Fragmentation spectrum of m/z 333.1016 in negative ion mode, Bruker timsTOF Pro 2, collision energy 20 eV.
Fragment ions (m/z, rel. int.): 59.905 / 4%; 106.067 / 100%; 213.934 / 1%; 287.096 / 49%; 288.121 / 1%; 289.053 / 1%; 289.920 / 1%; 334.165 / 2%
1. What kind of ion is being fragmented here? [M+HCOO]-
2. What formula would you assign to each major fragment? 287.096 C16H16ClN2O-; 106.067 C7H8N-
3. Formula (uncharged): C16H17ClN2O
4. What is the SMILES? C(C)(NC(=O)Cc1ccncc1C)c1ccccc1Cl
